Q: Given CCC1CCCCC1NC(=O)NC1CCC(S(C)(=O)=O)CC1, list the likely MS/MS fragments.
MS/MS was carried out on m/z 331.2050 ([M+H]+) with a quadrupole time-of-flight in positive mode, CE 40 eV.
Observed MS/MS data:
81.0700 : 1000 | 178.0903 : 497 | 81.0006 : 417 | 176.1079 : 208 | 161.0641 : 123 | 79.0543 : 114 | 69.0699 : 98 | 98.0965 : 47 | 111.1173 : 45 | 146.0969 : 44 | 148.1132 : 41 | 180.0881 : 33 | 164.1072 : 29 | 82.9964 : 28 | 113.0969 : 22
